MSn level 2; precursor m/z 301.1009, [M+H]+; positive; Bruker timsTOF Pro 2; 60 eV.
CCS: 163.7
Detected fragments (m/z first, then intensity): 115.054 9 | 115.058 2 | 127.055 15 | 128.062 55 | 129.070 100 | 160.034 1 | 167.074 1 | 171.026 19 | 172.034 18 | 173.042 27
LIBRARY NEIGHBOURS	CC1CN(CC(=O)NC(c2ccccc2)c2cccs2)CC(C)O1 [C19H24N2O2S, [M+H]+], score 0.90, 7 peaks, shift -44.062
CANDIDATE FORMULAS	C12H19ClF2O4 (-1.2 ppm), C16H16N2O2S (+1.2 ppm), C15H21ClO2S (-4.8 ppm), C9H19ClFN4O2P (+6.0 ppm), C8H15ClF2N6O2 (+7.7 ppm); 49 CHNOPSFCl formulas within 10 ppm
FORMULA	C16H16N2O2S
FRAGMENTS	173.042 C11H9S+, 172.034 C11H8S+, 171.026 C11H7S+, 129.070 C10H9+, 128.062 C10H8+
SMILES	C=CCNC(=O)NC(=O)CSc1ccc2ccccc2c1
